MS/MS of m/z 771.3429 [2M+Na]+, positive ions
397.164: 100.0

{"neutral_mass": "374.1754", "formula": "C19H23FN4O3", "instrument": "Bruker timsTOF Pro 2", "collision_energy": "20 eV", "ccs": "268.0"}
